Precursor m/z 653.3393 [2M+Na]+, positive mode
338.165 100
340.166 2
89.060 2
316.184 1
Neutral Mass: 315.1747
Formula: C18H22FN3O
Instrument: Bruker timsTOF Pro 2
Collision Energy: 20/40/60 eV combined
Ccs: 261.6
